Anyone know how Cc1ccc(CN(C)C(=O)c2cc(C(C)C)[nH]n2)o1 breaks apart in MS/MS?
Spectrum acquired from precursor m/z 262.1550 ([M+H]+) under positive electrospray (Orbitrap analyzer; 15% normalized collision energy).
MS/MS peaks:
95.049	999
155.081	137
168.113	657
180.113	198
